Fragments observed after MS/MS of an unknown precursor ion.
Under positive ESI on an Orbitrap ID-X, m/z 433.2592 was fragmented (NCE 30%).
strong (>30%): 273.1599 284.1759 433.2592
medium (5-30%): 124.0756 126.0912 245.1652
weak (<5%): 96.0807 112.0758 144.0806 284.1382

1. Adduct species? [M+H]+
2. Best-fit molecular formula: C26H32N4O2
3. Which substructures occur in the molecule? amide; tertiary amine; benzene ring; indole; piperidine
4. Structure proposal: Cc1cc(C)cc(NC(=O)CN2CCC(C(=O)NCCc3c[nH]c4ccccc34)CC2)c1
